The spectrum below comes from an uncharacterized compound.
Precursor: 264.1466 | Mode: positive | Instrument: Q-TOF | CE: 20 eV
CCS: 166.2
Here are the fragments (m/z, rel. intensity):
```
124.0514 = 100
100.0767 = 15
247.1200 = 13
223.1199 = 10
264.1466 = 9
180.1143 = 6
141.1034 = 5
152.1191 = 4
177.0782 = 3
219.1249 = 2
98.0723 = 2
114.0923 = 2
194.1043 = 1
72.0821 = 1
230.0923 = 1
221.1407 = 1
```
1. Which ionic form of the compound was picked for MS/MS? [M+H]+
2. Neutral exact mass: 263.1382
3. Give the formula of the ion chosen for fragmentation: C12H18N5O2+
4. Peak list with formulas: 247.1200 C12H15N4O2+, 141.1034 C7H13N2O+, 124.0514 C5H6N3O+
5. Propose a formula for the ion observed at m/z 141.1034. C7H13N2O+
6. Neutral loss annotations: H3N (ammonia) to 247.1200
7. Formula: C12H17N5O2
8. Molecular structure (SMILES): Cc1cc(NC(=O)Nc2c(C)noc2C(C)C)[nH]n1
